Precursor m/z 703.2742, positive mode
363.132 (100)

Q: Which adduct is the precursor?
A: [2M+Na]+
Q: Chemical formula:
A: C19H20N2O4
Q: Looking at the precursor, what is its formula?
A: C38H40N4NaO8+
Q: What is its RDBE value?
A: 11
Q: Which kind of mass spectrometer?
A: Bruker timsTOF Pro 2
Q: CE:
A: 40 eV
Q: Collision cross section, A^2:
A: 257.4
